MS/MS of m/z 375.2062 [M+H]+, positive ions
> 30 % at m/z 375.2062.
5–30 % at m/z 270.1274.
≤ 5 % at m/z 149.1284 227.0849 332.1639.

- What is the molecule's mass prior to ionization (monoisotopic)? 374.1988
- Possible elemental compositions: C16H30N4O4S (+0.4 ppm), C15H32ClFN2O5 (+1.5 ppm), C11H25F3N8O3 (-3.3 ppm), C21H27FN2O3 (-4.4 ppm); 28 CHNOPSFCl formulas within 5 ppm
- From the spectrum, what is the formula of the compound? C16H30N4O4S
- Write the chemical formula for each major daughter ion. 332.1639 C14H26N3O4S+; 270.1274 C12H20N3O2S+
- Structural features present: amide, primary amine, urea, thioether
- Give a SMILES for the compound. C(CCCC1SCC2NC(=O)NC21)C(=O)NCCOCCOCCN
- Instrument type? Orbitrap ID-X
- CE: NCE 20%
